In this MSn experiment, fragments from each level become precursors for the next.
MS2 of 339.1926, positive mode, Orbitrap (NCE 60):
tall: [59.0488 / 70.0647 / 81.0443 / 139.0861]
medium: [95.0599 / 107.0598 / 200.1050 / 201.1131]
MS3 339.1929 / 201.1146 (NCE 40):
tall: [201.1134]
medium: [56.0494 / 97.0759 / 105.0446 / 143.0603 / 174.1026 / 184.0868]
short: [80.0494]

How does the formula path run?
C18H23N6O+, minus C7H10N2O gives C11H13N4+
1. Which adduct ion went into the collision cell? [M+H]+
2. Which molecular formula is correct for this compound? C18H22N6O
3. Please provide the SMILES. COCCn1cc(CNc2nc(-c3cccnc3)nc(C)c2C)cn1
